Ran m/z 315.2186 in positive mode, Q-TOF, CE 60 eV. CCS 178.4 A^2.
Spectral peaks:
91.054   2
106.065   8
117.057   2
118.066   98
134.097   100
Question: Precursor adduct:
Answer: [M+H]+
Question: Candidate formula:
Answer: C18H26N4O
Question: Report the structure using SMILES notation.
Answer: CCc1cccnc1C(C)NCC1CCOC1c1cnn(C)c1
